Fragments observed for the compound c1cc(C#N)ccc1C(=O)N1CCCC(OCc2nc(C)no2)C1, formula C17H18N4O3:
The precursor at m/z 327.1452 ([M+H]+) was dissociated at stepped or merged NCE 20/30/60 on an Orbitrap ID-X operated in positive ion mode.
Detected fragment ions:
120.044	6	C7H6NO+
130.028	100	C8H4NO+
130.039	18
159.055	3	C9H7N2O+
213.102	56	C13H13N2O+
327.145	34	C17H19N4O3+
